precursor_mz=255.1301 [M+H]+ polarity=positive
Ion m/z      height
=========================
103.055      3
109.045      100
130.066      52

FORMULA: C16H15FN2
PRECURSOR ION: C16H16FN2+
DIAGNOSTIC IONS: 109.045 = fluorobenzyl
GROUPS: secondary amine, nitrile, benzene ring, aryl fluoride
SMILES: CC(NCc1ccc(F)cc1)c1ccc(C#N)cc1
INSTRUMENT: Bruker timsTOF Pro 2
COLLISION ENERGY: 20 eV
